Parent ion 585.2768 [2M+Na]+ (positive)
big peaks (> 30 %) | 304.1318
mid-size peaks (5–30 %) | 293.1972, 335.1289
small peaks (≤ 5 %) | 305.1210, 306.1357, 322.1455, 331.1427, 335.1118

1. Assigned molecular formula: C15H20FNO3
2. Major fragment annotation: 304.1318 C15H20FNNaO3+
3. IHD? 6
4. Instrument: Bruker timsTOF Pro 2
5. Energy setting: 20 eV
6. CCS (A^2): 233.7
